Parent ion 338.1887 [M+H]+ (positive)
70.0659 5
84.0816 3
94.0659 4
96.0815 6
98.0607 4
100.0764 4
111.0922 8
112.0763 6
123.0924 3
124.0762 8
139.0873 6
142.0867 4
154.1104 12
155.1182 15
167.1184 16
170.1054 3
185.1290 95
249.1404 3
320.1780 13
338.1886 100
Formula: C17H24FN3O3
Fragments: 320.1780 C17H23FN3O2+; 185.1290 C9H17N2O2+; 167.1184 C9H15N2O+; 155.1182 C8H15N2O+; 154.1104 C8H14N2O+; 124.0762 C7H10NO+; 112.0763 C6H10NO+; 111.0922 C6H11N2+
Neutral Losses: H2O (water) to 320.1780
Name: 3-[9a-(hydroxymethyl)-octahydropyrazino[2,1-c][1,4]oxazin-8-yl]-N-(3-fluorophenyl)propanamide
Smiles: O=C(CCN1CCN2CCOCC2(CO)C1)Nc1cccc(F)c1
Instrument: Bruker timsTOF Pro 2
Collision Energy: stepped 20/40/60 eV
Ccs: 182.6
